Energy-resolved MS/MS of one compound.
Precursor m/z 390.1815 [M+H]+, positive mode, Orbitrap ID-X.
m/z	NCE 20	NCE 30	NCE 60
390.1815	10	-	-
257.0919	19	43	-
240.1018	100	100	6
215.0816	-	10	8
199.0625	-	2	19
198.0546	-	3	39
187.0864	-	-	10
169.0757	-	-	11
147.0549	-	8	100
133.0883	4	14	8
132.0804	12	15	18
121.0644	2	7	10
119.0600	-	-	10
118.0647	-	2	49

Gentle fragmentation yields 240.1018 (C15H14NO2+) as the main ion, while stronger fragmentation makes 147.0549 (C8H7N2O+) the main ion.
Which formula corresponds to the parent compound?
C23H23N3O3
Give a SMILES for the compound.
c1cc(NC(=O)c2ccoc2CN2c3ccccc3CC2C)ccc1NC(C)=O
